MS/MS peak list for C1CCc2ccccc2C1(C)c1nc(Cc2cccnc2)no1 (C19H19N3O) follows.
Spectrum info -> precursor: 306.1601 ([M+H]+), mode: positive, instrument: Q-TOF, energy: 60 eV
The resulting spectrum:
 ProductMz     I(rel)      label
--------------------------------
  119.0609        100    C7H7N2+
   93.0580         35     C6H7N+
   92.0503         21     C6H6N+
  117.0706         14      C9H9+
   79.0420         11     C5H5N+
   91.0548         10      C7H7+
  118.0531         10    C7H6N2+
  115.0548          7      C9H7+
  130.0782          7    C10H10+
  145.1020          6    C11H13+
  129.0710          6     C10H9+
  135.0559          6   C7H7N2O+
  105.0705          6      C8H9+
  128.0623          5     C10H8+
  143.0865          2    C11H11+
  117.0454          2    C7H5N2+
CCS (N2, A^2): 177.7
